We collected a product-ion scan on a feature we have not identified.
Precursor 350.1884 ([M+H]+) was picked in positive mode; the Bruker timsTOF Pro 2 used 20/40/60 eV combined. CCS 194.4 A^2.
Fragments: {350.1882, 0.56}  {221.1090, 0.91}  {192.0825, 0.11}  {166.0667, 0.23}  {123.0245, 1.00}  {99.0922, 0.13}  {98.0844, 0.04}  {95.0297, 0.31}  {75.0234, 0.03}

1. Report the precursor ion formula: C18H25FN3O3+
2. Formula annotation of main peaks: 221.1090 C12H14FN2O+, 166.0667 C9H9FNO+, 123.0245 C7H4FO+, 99.0922 C5H11N2+, 95.0297 C6H4F+
3. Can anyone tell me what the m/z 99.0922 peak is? C5H11N2+
4. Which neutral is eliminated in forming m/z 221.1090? C6H11NO2
5. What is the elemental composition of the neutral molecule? C18H24FN3O3
6. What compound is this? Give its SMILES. O=C(CN1CCN(C(=O)c2cccc(F)c2)CC1)NCC1CCCO1
